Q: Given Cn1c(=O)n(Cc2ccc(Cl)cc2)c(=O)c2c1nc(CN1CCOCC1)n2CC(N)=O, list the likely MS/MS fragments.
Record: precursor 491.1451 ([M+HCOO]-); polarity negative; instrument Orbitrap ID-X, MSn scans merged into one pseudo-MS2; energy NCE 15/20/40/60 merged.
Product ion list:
'41.998': 100, '44.998': 10, '177.042': 10, '192.065': 10, '315.065': 7, '358.071': 7, '445.139': 21.
